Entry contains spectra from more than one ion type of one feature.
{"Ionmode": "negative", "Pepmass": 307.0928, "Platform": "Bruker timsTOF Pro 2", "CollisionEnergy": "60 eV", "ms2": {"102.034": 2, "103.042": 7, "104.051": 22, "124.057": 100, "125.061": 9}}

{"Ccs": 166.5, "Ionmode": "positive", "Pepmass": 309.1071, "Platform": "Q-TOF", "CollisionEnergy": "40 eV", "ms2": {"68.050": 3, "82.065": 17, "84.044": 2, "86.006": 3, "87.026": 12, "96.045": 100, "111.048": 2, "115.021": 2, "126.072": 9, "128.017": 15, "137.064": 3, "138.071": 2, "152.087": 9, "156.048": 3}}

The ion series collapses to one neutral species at 308.1001 from 307.0928 as [M-H]-; 308.0998 from 309.1071 as [M+H]+.
Identify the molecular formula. C15H17FN2O2S
Give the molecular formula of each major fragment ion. from the [M+H]+ precursor, 152.087 C9H11FN+, 128.017 C5H6NOS+, 126.072 C7H9FN+, 96.045 C5H6NO+, 87.026 C4H7S+
Structure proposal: Cc1cc(CSC(C)C(=O)Nc2ccc(C)c(F)c2)on1
